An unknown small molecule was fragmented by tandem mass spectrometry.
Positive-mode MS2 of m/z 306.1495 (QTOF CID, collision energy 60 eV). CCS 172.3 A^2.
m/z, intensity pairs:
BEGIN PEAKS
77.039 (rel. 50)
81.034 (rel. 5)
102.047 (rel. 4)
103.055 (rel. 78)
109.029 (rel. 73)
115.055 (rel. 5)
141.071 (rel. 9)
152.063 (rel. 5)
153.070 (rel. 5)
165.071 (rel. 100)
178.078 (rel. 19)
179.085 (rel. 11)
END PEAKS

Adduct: [M+H]+
Formula: C20H19NO2
Smiles: Cc1ccoc1C(=O)NCC(c1ccccc1)c1ccccc1
